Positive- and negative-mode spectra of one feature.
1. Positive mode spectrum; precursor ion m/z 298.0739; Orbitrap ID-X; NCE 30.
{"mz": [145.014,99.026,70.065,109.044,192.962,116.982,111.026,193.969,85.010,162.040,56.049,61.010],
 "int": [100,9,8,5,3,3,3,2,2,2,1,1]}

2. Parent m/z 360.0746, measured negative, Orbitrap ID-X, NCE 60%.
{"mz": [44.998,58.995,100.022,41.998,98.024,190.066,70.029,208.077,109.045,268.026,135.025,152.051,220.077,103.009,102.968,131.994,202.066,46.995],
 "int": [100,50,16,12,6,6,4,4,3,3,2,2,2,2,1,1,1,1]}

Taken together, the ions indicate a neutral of 315.0772 from 298.0739 as [M+H-H2O]+; 315.0764 from 360.0746 as [M+HCOO]-.
FORMULA	C14H18FNO2S2
FRAGMENTS	from the [M+H-H2O]+ precursor, 145.014 C6H9S2+; 109.044 C7H6F+; 99.026 C5H7S+; 70.065 C4H8N+
SMILES	O=C(Cc1ccc(F)cc1)NCC1(O)CSCCSC1
